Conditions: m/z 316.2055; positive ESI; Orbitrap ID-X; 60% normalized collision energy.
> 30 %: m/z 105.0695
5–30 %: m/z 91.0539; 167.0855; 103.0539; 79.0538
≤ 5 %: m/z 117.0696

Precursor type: [M+H]+. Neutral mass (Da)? 315.1987. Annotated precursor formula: C23H26N+. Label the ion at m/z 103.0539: C8H7+. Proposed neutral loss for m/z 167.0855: C10H15N. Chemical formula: C23H25N. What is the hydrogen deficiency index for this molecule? 12. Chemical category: Diphenylmethanes. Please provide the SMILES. CC(NCCC(c1ccccc1)c1ccccc1)c1ccccc1. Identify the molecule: fendiline.
